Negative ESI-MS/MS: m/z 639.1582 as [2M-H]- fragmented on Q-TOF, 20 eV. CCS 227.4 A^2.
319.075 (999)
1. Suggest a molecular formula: C15H16N2O4S
